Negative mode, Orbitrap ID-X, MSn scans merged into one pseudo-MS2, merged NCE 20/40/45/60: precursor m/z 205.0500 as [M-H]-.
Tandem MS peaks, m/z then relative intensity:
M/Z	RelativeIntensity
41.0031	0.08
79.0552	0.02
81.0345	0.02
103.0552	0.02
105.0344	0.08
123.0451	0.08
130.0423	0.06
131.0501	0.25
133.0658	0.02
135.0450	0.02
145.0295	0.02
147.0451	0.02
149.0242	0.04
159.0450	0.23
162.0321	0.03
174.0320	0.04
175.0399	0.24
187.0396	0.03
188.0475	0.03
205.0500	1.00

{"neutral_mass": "206.0579", "formula": "C11H10O4", "name": "7-Hydroxy-3-(hydroxymethyl)-5-methylisochromen-1-one", "smiles": "o1c(CO)cc2c(C)cc(O)cc2c1=O"}
